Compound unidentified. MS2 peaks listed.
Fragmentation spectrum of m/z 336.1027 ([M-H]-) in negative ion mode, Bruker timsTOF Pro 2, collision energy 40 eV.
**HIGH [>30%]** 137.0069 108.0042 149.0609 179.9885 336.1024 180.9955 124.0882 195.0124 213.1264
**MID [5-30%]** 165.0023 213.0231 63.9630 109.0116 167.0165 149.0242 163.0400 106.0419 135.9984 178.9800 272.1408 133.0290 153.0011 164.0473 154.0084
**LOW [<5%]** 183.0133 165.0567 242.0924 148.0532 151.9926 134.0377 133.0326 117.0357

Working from [M-H]-: M = 336.1027 + 1.0073 = 337.1100 Da.
Filtering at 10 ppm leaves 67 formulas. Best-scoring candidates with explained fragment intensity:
C15H19N3O4S +1.0 ppm, 100%
C12H20FN3O5S -2.4 ppm, 98%
C9H20N7O3PS +4.1 ppm, 100%
Tie-break: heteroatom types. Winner C15H19N3O4S (+1.0 ppm, RDBE 8); runner-up C9H20N7O3PS needs more element kinds.
Main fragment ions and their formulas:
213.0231 C9H9O4S-, loss of C6H9N3
195.0124 C9H7O3S-, loss of C6H11N3O
180.9955 C8H5O3S-, loss of C7H13N3O
165.0023 C8H5O2S-, loss of C7H13N3O2
149.0609 C9H9O2-, loss of C6H9N3O2S
137.0069 C7H5OS-, loss of C8H13N3O3
124.0882 C6H10N3-, loss of C9H8O4S
Structural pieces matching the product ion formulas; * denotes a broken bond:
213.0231 *S(=O)(=O)c1cccc(C(=O)OC)c1C
180.9955 *C(=O)c1cccc(S(*)(=O)=O)c1C
149.0609 *c1cccc(C(=O)OC)c1C
124.0882 *Nc1c(C)c(C)nn1C
It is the C15H19N3O4S compound drawn as COC(=O)c1cccc(S(=O)(=O)Nc2c(C)c(C)nn2C)c1C.
